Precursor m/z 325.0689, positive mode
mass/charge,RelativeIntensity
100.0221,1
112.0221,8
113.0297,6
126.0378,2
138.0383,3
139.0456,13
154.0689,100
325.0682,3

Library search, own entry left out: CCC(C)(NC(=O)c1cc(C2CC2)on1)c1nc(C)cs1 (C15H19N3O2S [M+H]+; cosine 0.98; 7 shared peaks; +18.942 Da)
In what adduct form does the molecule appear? [M+H]+
Chemical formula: C14H16N2O3S2
Assigned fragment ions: 154.0689 C8H12NS+, 139.0456 C7H9NS+, 138.0383 C7H8NS+, 112.0221 C5H6NS+
Best-matching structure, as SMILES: C(=O)(NC(C)(CC)c1nc(C)cs1)c1ccc(C(=O)O)s1
Instrument: Bruker timsTOF Pro 2
Which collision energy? 20/40/60 eV combined
